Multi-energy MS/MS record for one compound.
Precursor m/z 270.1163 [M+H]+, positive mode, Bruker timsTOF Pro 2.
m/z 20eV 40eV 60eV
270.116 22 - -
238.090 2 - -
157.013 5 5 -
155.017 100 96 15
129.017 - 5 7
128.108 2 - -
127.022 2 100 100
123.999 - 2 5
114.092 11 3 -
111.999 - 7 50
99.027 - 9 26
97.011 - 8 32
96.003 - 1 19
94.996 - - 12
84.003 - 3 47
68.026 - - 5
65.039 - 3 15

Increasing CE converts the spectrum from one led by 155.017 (C7H7O2S+) to one led by 127.022 (C6H7OS+).
MS2 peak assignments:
155.017 C7H7O2S+; 127.022 C6H7OS+; 114.092 C6H12NO+; 111.999 C5H4OS+; 99.027 C5H7S+; 97.011 C5H5S+; 96.003 C5H4S+; 94.996 C5H3S+
So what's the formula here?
C13H19NO3S
Structure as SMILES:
COCC1CCCN1Cc1ccc(C(=O)OC)s1
